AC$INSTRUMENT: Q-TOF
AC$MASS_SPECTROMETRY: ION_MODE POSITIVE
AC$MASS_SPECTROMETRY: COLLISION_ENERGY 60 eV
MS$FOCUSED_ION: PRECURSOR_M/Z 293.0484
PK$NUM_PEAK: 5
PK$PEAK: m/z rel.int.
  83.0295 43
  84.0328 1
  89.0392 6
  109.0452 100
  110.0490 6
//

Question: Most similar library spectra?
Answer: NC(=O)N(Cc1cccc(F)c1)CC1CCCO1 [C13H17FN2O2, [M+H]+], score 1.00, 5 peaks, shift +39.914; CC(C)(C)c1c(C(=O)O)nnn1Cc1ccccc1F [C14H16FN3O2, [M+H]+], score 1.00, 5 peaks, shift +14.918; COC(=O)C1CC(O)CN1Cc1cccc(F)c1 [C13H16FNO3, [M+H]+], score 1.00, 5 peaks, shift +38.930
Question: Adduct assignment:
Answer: [M+H]+
Question: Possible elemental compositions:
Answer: C10H8F4N4S (+1.9 ppm), C17H9ClN2O (+2.7 ppm), C9H19Cl2O4P (+4.5 ppm), C6H8F4N4O5 (-6.7 ppm), C12H9ClF4N2 (+7.1 ppm); 63 CHNOPSFCl formulas within 10 ppm
Question: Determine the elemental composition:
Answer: C10H8F4N4S
Question: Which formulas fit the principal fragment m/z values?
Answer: 109.0452 C7H6F+; 89.0392 C7H5+
Question: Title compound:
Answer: 5-{[(3-fluorophenyl)methyl]sulfanyl}-1-(2,2,2-trifluoroethyl)-1H-1,2,3,4-tetrazole
Question: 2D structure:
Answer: Fc1cccc(CSc2nnnn2CC(F)(F)F)c1
